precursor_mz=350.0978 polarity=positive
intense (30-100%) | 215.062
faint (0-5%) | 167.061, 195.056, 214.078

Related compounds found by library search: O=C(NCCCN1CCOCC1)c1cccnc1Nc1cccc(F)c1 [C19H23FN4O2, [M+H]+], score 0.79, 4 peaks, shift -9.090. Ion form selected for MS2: [M+H]+. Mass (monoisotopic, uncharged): 349.0896. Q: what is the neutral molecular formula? C16H16FN3O3S. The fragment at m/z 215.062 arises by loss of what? C4H9NO2S. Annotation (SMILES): C1(NC(=O)c2cccnc2Nc2ccccc2F)CCS(=O)(=O)C1. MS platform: Bruker timsTOF Pro 2. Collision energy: 40 eV. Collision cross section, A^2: 183.8.
